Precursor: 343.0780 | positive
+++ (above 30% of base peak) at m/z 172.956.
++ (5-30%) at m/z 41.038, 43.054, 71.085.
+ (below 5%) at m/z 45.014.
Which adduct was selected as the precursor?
[M+H-H2O]+
So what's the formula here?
C14H19BCl2N2O4
Main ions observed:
172.956 C7H3Cl2O+; 71.085 C5H11+; 45.014 BH2O2+; 43.054 C3H7+; 41.038 C3H5+
Which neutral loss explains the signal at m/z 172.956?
C7H15BN2O2
Substructure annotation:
amide, benzene ring, aryl chloride
Suggested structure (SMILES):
CC(C)CC(NC(=O)CNC(=O)c1cc(Cl)ccc1Cl)B(O)O
Q: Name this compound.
Ixazomib
Instrument:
Orbitrap ID-X
CE:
NCE 60
